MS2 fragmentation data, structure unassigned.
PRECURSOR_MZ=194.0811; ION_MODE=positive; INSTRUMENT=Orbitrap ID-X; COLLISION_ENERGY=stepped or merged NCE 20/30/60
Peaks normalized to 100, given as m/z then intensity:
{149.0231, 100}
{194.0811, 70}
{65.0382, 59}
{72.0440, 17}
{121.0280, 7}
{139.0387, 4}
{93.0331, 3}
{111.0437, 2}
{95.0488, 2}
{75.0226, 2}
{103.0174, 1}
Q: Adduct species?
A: [M+H]+
Q: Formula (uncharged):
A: C10H11NO3
Q: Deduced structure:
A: CN(C)C(=O)c1ccc(C(=O)O)cc1
